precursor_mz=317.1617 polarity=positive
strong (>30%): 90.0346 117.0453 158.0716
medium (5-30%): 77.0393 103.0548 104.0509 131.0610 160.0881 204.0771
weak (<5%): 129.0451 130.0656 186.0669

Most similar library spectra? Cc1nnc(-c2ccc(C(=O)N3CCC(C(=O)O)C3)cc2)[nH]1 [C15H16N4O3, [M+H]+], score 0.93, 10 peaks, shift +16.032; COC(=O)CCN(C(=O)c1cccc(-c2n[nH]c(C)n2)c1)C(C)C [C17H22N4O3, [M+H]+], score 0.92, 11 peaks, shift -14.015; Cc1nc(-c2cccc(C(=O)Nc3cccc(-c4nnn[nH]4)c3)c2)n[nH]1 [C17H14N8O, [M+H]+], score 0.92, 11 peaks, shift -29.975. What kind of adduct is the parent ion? [M+H]+. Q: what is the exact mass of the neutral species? 316.1535. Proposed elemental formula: C16H20N4O3. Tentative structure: c1c(C(=O)OC(C)C(=O)NC(C)C)cccc1-c1n[nH]c(C)n1. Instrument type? Bruker timsTOF Pro 2. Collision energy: 60 eV. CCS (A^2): 179.5.
